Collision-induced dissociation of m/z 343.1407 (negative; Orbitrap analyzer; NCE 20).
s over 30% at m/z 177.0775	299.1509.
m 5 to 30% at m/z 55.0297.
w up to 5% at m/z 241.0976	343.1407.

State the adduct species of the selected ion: [M-H]-
Formulas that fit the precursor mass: C17H20N4O4 (-1.4 ppm), C9H22ClFN8O3 (-2.2 ppm), C12H29ClN4OS2 (+2.5 ppm), C8H19F3N10S (+3.7 ppm); 32 CHNOPSFCl formulas within 5 ppm
Which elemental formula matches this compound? C17H20N4O4
Major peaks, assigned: 299.1509 C16H19N4O2-, 177.0775 C8H9N4O-
Which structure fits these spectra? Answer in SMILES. COc1cc(C)c(C(=O)N2CCCC2c2nncn2C)cc1C(=O)O
